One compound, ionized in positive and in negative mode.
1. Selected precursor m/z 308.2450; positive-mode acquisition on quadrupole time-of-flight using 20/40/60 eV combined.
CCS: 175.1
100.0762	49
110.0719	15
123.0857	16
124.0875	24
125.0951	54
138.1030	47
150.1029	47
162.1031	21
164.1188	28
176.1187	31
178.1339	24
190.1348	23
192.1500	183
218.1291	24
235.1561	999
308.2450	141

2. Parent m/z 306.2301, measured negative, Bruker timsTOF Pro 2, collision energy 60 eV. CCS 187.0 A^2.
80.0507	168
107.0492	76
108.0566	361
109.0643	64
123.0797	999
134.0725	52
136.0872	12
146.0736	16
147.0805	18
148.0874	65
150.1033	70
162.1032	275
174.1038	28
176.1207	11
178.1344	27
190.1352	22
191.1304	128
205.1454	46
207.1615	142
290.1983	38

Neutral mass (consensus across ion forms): 307.2377 from 308.2450 as [M+H]+; 307.2374 from 306.2301 as [M-H]-
What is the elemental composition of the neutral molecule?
C16H29N5O
Peak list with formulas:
from the [M-H]- precursor, 207.1615 C11H19N4-; 191.1304 C10H15N4-; 162.1032 C9H12N3-; 108.0566 C5H6N3-; 80.0507 C5H6N-
Output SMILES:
CC(C)c1nc(CC2CCN(C(=O)N(C)C(C)C)CC2)n[nH]1
Give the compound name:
N-methyl-N-(propan-2-yl)-4-{[5-(propan-2-yl)-1H-1,2,4-triazol-3-yl]methyl}piperidine-1-carboxamide
